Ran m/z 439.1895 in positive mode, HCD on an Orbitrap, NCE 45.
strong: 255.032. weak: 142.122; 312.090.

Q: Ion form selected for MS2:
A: [M+H]+
Q: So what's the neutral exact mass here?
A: 438.1823
Q: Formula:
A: C24H27ClN4O2
Q: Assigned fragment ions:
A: 312.090 C17H15ClN3O+; 255.032 C14H8ClN2O+
Q: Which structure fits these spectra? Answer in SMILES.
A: O=C(c1ccc2ncn(-c3ccc(Cl)cc3)c2c1)N1CCCN(CC2CCCO2)CC1
